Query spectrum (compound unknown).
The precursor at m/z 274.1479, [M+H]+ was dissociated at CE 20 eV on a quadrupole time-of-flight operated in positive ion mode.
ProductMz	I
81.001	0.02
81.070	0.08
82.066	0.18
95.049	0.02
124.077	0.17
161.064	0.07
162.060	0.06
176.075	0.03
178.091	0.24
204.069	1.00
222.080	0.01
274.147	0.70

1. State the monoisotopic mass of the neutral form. 273.1399
2. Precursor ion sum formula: C13H24NO3S+
3. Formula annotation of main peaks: 204.069 C8H14NO3S+, 178.091 C7H16NO2S+, 82.066 C5H8N+
4. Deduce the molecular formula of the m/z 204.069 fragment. C8H14NO3S+
5. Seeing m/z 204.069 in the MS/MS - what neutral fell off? C5H10
6. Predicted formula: C13H23NO3S
7. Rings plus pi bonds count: 3
8. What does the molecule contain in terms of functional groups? amide, piperidine
9. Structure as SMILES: CC1(CC(=O)N2CCC(CS(C)(=O)=O)CC2)CC1
